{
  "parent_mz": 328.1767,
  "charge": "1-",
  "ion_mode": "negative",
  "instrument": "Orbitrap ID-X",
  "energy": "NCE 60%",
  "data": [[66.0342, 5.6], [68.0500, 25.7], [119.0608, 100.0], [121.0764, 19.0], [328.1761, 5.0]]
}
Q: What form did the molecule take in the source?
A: [M-H]-
Q: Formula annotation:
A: C17H23N5O2
Q: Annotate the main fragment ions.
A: 121.0764 C7H9N2-, 119.0608 C7H7N2-, 66.0342 C4H4N-
Q: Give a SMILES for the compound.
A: Cn1nc(C2CCCOC2)cc1NC(=O)c1cnc2n1CCCC2
Q: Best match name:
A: N-[1-methyl-3-(oxan-3-yl)-1H-pyrazol-5-yl]-5H,6H,7H,8H-imidazo[1,2-a]pyridine-3-carboxamide
